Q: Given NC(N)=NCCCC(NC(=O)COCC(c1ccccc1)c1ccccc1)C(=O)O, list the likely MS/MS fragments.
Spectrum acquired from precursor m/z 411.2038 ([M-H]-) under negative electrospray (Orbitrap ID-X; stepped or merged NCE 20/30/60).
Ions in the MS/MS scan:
strong (>30%): 131.0822 145.0978 [C6H13N2O2-] 189.0875 231.1092 [C8H15N4O4-] 411.2024 [C22H27N4O4-]
medium (5-30%): 41.0141 [CHN2-] 58.0406 [CH4N3-] 74.0243 [C2H4NO2-] 112.0877 [C5H10N3-] 115.0873 [C5H11N2O-] 167.0865 [C13H11-] 170.0928 [C7H12N3O2-] 171.0770 [C7H11N2O3-] 173.1039 [C6H13N4O2-] 187.1197 [C7H15N4O2-] 214.0824 [C8H12N3O4-] 369.1805
weak (<5%): 85.0766 [C4H9N2-] 99.0924 [C5H11N2-] 143.0824 [C6H11N2O2-]
